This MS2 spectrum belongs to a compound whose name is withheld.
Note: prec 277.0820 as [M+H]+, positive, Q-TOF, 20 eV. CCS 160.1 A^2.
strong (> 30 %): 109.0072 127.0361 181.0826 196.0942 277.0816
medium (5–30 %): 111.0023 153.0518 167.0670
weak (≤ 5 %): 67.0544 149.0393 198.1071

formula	C11H14F2N2O2S
smiles	NS(=O)(=O)N1CCCC(c2cc(F)ccc2F)C1
